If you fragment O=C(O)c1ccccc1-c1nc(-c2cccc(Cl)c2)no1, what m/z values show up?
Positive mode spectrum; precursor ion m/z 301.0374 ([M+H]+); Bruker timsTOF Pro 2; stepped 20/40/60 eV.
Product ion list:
# big peaks
111.0002 [C6H4Cl+] 130.0306 [C8H4NO+] 149.0241 283.0272 [C15H8ClN2O2+]
# mid-size peaks
74.0155 [C6H2+] 75.0231 [C6H3+] 76.0310 [C6H4+] 90.0344 93.0342 [C6H5O+] 102.0345 104.0265 121.0301 [C7H5O2+] 153.0223 [C7H6ClN2+] 301.0359 [C15H10ClN2O3+]
# small peaks
65.0387 192.0686 [C13H8N2+] 220.0628 [C14H8N2O+]
